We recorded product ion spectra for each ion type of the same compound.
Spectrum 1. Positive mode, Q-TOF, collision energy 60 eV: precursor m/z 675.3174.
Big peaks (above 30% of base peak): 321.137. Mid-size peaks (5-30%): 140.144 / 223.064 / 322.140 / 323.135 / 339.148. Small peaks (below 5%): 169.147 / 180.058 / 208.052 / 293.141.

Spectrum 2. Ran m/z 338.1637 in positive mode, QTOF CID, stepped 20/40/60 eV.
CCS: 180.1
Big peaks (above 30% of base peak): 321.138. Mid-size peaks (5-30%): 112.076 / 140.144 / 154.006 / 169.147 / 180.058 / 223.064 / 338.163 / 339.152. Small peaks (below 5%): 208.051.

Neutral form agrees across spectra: 337.1551 from 675.3174 as [2M+H]+; 337.1564 from 338.1637 as [M+H]+.
Give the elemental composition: C17H24ClN3O2
Q: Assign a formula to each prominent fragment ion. from the [2M+H]+ precursor, 321.137 C17H22ClN2O2+, 223.064 C11H12ClN2O+, 140.144 C9H18N+
Molecular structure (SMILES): CC(C)(C)CN1CCCC(Nc2ccc(Cl)c(C(N)=O)c2)C1=O
